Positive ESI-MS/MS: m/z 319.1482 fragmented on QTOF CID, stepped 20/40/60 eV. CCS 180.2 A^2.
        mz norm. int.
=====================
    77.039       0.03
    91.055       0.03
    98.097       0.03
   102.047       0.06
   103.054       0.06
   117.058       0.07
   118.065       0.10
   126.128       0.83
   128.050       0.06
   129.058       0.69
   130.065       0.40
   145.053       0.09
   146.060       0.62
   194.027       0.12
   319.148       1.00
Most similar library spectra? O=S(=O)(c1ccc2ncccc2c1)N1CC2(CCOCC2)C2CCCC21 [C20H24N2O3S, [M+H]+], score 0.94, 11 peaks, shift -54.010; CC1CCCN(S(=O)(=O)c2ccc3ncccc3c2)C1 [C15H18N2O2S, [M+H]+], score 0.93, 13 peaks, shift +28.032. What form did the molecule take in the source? [M+H]+. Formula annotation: C17H22N2O2S. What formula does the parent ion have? C17H23N2O2S+. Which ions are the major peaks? 194.027 C9H8NO2S+; 130.065 C9H8N+; 129.058 C9H7N+; 128.050 C9H6N+; 126.128 C8H16N+. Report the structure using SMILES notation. CCCC1CCCN(S(=O)(=O)c2cccc3cnccc23)C1.
